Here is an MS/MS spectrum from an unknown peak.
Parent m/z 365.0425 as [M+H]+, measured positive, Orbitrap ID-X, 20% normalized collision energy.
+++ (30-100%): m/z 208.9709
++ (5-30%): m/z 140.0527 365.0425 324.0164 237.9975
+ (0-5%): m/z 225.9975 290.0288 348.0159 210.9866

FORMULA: C15H17BrN4S
GROUPS: secondary amine; pyridine; imidazole; thiazole; aryl bromide
SMILES: Cc1nc(C)c(CCNCc2cn3ccc(Br)cc3n2)s1
